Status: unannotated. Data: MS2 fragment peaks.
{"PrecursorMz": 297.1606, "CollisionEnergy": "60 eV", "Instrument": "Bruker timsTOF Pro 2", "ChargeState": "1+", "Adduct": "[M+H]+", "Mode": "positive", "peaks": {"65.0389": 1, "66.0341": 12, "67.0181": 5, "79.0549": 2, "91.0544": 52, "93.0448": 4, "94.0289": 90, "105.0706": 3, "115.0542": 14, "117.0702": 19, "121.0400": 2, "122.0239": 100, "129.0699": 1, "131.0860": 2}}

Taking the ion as [M+H]+, the neutral mass is 297.1606 - 1.0073 = 296.1533 Da.
At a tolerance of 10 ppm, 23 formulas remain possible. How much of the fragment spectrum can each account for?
C11H20N8S +0.5 ppm, 34%
C15H21FN2O3 -1.0 ppm, 99%
C18H20N2O2 +2.9 ppm, 99%
C11H17FN8O +8.1 ppm, 66%
C15H24N2O2S -8.5 ppm, 99%
Tie-break: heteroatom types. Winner C18H20N2O2 (+2.9 ppm, RDBE 10); runner-up C15H21FN2O3 needs more element kinds.
Fragments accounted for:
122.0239 C6H4NO2+, loss of C12H17N
117.0702 C9H9+, loss of C9H12N2O2
115.0542 C9H7+, loss of C9H14N2O2
94.0289 C5H4NO+, loss of C13H17NO
93.0448 C5H5N2+, loss of C13H16O2
91.0544 C7H7+, loss of C11H14N2O2; benzyl/tropylium
67.0181 C4H3O+, loss of C14H18N2O
66.0341 C4H4N+, loss of C14H17NO2
In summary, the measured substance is C(Cc1ccccc1)C1CCCN1C(=O)c1cccnc1O, of composition C18H20N2O2.
